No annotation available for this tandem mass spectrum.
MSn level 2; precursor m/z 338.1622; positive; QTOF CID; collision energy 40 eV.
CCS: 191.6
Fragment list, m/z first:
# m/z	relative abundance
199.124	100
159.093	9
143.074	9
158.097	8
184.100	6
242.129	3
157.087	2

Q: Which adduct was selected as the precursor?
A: [M+H]+
Q: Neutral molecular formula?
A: C18H19N5O2
Q: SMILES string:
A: Cc1cc(C)n(-c2ccc(C(C)NC(=O)c3c[nH]c(=O)cn3)cc2)n1
